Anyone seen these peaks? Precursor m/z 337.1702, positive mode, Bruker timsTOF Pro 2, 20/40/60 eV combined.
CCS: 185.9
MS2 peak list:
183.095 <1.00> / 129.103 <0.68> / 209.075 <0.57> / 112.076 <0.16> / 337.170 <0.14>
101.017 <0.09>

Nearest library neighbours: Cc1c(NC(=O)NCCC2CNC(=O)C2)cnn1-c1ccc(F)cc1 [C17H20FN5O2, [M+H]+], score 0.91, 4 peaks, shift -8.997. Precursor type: [M+H]+. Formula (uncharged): C16H24N4O2S. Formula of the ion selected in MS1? C16H25N4O2S+. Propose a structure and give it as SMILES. NC(=O)CC1CC(NC(=O)Nc2ncc(C3CCCCC3)s2)C1.
